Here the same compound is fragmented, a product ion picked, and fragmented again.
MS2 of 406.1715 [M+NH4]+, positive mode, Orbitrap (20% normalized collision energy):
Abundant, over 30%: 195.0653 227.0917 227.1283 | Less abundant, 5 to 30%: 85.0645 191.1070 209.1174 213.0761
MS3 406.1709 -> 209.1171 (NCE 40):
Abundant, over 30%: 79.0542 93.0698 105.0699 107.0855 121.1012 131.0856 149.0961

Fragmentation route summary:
C17H28NO10+ -(C5H11NO7)-> C12H17O3+
{"formula": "C17H24O10", "smiles": "CC1CC(=O)C2C(C(=O)OC)=COC(OC3OC(CO)C(O)C(O)C3O)C12", "name": "Verbenalin", "main_family": "Verbenaceae"}
